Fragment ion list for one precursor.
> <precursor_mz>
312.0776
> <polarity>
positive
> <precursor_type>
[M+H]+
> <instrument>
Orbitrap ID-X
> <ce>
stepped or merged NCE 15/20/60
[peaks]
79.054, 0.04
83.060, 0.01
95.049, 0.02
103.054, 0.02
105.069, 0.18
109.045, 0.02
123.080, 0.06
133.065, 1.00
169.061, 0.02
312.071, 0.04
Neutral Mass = 311.0713
Precursor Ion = C18H15ClNO2+
Fragments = 133.065 C9H9O+, 123.080 C8H11O+, 105.069 C8H9+
Formula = C18H14ClNO2
Rdbe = 12
Groups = ester, benzene ring, pyridine, aryl chloride
Smiles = Cc1ccc(C(=O)Oc2ccc(Cl)c3cccnc23)cc1C
